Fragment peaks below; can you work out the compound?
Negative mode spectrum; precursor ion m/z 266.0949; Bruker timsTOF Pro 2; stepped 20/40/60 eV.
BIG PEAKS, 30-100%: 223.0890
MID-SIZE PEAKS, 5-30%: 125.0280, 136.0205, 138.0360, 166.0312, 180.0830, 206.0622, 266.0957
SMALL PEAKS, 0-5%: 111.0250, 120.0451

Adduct [M-H]- -> M = 266.0949 + 1.0073 = 267.1022 Da
Mass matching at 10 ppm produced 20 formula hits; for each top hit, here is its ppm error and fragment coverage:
C13H18NO3P -0.9 ppm, 57%
C12H14FN3O3 +1.0 ppm, 100%
C14H18ClNO2 -1.6 ppm, 54%
C7H15ClFN7O +4.2 ppm, 82%
C7H17N5O4S +7.7 ppm, 40%
Top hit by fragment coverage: C12H14FN3O3 [+1.0 ppm, RDBE 7]
Identify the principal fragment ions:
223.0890 C11H12FN2O2-, loss of isocyanic acid (CHNO)
166.0312 C8H5FNO2-, loss of C4H8N2O
138.0360 C7H5FNO-, loss of C5H8N2O2
136.0205 C7H3FNO-, loss of C5H10N2O2
125.0280 C6H4FNO-, loss of C6H9N2O2
The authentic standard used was [2-(8-fluoro-2-methyl-3,4-dihydro-2H-1,4-benzoxazin-4-yl)acetyl]urea, C12H14FN3O3, SMILES CC1CN(CC(=O)NC(N)=O)c2cccc(F)c2O1.
